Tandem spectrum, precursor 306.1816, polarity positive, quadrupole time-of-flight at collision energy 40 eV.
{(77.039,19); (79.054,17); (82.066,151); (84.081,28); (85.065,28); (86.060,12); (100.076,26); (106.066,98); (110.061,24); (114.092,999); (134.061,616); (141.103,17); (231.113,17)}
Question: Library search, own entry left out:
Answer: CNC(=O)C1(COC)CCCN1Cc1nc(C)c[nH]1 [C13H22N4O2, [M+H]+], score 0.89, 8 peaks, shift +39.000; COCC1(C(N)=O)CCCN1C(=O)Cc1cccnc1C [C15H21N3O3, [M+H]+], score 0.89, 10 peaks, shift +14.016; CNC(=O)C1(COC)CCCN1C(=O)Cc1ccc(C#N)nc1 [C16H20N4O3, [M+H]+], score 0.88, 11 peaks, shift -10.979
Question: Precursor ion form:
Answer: [M+H]+
Question: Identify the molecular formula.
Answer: C16H23N3O3
Question: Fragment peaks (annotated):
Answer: 134.061 C8H8NO+, 114.092 C6H12NO+, 106.066 C7H8N+, 82.066 C5H8N+
Question: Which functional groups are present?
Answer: amide, methoxy, pyridine, pyrrolidine
Question: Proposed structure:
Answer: CNC(=O)C1(COC)CCCN1C(=O)Cc1ccc(C)nc1
